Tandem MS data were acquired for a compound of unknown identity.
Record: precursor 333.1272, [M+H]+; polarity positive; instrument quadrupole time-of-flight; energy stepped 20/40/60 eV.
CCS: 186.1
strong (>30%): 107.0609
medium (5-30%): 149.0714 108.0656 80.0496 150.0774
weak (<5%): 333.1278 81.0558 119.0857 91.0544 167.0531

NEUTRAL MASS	332.1195
FORMULA	C17H20N2O3S
RDBE	9
SMILES	C(C)(=O)Nc1ccc(NS(=O)(=O)c2c(C)cc(C)cc2C)cc1
